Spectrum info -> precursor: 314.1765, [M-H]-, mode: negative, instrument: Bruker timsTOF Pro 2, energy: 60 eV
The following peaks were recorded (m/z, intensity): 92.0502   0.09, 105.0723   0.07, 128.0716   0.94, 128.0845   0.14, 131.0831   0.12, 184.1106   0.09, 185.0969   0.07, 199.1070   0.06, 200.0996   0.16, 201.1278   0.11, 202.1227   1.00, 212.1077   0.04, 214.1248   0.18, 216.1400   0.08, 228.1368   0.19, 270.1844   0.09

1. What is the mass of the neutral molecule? 315.1834
2. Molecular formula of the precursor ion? C19H24NO3-
3. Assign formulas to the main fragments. 228.1368 C15H18NO-; 214.1248 C14H16NO-; 202.1227 C13H16NO-; 201.1278 C14H17O-; 128.0716 C6H10NO2-
4. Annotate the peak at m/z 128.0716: C6H10NO2-
5. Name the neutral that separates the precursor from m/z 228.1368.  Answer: C4H6O2
6. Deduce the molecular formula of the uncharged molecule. C19H25NO3
7. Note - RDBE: 8
8. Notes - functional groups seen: carboxylic acid, amide, benzene ring, piperidine
9. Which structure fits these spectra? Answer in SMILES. C1C(C(=O)O)CCCN1C(=O)C1CCC(c2ccccc2)CC1
10. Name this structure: 1-(4-phenylcyclohexanecarbonyl)piperidine-3-carboxylic acid
